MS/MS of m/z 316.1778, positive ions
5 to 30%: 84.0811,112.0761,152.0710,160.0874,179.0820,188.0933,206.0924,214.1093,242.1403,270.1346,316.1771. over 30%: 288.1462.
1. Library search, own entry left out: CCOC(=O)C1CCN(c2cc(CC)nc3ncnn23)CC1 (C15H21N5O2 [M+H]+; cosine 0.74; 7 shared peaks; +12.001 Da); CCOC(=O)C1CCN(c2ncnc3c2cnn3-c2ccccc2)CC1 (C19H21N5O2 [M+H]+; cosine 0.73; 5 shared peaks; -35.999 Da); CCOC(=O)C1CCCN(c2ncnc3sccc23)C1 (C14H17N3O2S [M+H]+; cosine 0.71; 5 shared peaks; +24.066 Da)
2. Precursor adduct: [M+H]+
3. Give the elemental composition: C16H21N5O2
4. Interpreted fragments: 288.1462 C14H18N5O2+; 242.1403 C13H16N5+; 214.1093 C11H12N5+; 160.0874 C9H10N3+; 112.0761 C6H10NO+
5. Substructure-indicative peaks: 84.0811 = tetrahydropyridinium (piperidine type)
6. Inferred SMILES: N1(c2cncc(-n3ccnc3C)n2)CCCC(C(=O)OCC)C1
7. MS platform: Bruker timsTOF Pro 2
8. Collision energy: 40 eV
9. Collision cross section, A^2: 177.0
